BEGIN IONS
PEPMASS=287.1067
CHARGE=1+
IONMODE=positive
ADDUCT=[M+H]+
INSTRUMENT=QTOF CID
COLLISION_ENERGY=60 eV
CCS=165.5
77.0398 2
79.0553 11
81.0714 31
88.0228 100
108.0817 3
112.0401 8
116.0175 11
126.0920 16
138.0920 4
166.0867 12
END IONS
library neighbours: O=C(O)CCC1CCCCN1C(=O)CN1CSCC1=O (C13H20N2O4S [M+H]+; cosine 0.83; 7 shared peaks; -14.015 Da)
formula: C12H18N2O4S
groups: carboxylic acid; amide; lactam; thioether
smiles: O=C(CN1CSCC1=O)NC1CCC(C(=O)O)CC1
